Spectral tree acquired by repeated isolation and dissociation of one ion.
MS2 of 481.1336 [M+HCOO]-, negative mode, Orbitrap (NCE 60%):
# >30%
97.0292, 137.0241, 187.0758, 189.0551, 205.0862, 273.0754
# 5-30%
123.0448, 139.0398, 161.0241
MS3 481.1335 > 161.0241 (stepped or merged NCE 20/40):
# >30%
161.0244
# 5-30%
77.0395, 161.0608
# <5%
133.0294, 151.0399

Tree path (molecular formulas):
C22H25O12- -(C13H20O9)-> C9H5O3-
formula: C21H24O10
np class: Shikimates and Phenylpropanoids; Flavonoids
smiles: OCC1OC(Oc2cc(O)c3c(c2)OC(c2ccc(O)cc2)C(O)C3)C(O)C(O)C1O
